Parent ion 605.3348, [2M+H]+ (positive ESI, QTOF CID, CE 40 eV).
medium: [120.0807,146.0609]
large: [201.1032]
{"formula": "C17H22N2O3", "smiles": "C#CCNC(=O)NCc1ccc(COC2CCOCC2)cc1", "name": "1-({4-[(oxan-4-yloxy)methyl]phenyl}methyl)-3-(prop-2-yn-1-yl)urea"}
